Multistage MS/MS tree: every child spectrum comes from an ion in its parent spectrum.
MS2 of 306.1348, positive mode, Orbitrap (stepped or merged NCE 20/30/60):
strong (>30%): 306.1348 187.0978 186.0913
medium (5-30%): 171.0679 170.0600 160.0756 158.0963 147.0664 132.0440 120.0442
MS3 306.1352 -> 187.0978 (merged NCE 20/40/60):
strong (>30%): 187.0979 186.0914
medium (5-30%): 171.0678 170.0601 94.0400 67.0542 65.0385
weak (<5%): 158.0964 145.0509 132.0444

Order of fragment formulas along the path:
C17H16N5O+ -(C7H5NO)-> C10H11N4+
adduct	[M+H]+
formula	C17H15N5O
smiles	N#Cc1nccnc1N1CCCC(c2nc3ccccc3o2)C1
